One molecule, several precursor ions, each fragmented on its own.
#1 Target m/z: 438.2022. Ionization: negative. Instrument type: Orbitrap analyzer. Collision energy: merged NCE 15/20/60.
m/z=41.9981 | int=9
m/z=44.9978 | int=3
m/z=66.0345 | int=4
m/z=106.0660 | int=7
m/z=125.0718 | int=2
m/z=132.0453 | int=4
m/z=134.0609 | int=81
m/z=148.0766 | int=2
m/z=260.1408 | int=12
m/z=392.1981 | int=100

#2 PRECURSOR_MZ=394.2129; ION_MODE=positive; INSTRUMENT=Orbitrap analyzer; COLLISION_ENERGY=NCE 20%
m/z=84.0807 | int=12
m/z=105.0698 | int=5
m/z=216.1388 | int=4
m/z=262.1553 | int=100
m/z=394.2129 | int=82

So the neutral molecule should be 393.2040 from 438.2022 as [M+HCOO]-; 393.2056 from 394.2129 as [M+H]+.
Deduce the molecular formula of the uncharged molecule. C23H27N3O3. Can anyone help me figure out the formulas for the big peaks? from the [M+H]+ precursor, 262.1553 C14H20N3O2+; 216.1388 C14H18NO+; 105.0698 C8H9+; 84.0807 C5H10N+. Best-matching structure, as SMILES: O=C(NC1CCN(C(=O)CCc2ccccc2)CC1)c1cc(C2CC2)[nH]c(=O)c1.
